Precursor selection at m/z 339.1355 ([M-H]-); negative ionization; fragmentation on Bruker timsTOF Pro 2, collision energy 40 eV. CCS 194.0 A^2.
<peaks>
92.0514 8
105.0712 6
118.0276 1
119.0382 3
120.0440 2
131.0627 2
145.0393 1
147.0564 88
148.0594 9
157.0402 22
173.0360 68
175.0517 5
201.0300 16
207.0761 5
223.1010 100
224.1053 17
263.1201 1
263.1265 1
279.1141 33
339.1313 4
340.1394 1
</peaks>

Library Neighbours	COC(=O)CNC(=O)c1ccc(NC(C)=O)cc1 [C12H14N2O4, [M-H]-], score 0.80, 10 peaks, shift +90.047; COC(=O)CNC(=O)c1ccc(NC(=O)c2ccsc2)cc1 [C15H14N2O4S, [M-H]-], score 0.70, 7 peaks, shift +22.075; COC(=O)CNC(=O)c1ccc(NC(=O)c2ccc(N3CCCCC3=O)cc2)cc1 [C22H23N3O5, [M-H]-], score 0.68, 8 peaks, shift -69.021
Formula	C19H20N2O4
Precursor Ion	C19H19N2O4-
Smiles	COC(=O)CNC(=O)c1ccc(NC(=O)c2c(C)cccc2C)cc1
Name	methyl 2-{[4-(2,6-dimethylbenzamido)phenyl]formamido}acetate
